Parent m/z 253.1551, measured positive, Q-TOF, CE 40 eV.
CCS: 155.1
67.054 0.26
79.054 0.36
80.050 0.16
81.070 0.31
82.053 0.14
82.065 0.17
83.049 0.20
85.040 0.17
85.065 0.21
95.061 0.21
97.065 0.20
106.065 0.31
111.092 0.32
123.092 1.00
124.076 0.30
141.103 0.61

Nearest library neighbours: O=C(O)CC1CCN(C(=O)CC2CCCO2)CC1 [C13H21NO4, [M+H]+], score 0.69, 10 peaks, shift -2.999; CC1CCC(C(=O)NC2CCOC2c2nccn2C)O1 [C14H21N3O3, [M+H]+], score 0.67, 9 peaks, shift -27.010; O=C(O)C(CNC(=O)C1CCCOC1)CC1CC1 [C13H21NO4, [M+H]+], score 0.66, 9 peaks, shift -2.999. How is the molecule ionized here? [M+H]+. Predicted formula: C13H20N2O3. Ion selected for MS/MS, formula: C13H21N2O3+. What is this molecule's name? 3-[(oxan-2-yl)methyl]-5-(oxan-4-yl)-1,2,4-oxadiazole. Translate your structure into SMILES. C1CCC(Cc2noc(C3CCOCC3)n2)OC1.
